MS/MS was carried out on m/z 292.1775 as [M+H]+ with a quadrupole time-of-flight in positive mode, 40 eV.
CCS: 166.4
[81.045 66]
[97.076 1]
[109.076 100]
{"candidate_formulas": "C11H22FN5O3 (-1.5 ppm), C14H21N5O2 (+2.4 ppm), C14H29NOS2 (+4.0 ppm), C9H21F4N5O (+6.9 ppm), C11H25N5O2S (-9.2 ppm); 9 CHNOPSFCl formulas within 10 ppm", "formula": "C14H21N5O2", "precursor_ion": "C14H22N5O2+", "smiles": "CCn1nccc1CNCC1CCC(c2nc(C)no2)O1"}
